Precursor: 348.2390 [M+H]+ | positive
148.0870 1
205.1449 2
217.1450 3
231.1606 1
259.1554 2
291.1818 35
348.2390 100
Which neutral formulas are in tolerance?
C18H37NOS2 (+0.2 ppm), C18H29N5O2 (-1.2 ppm), C13H30ClN9 (+1.3 ppm); 6 CHNOPSFCl formulas within 5 ppm
Formula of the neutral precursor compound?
C18H29N5O2
Canonical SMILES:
CCC(C)(OC)C(=O)N1CCc2nc(N3CCN(C)CC3)ncc2C1
Instrument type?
Orbitrap ID-X
Energy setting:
20% (normalized)
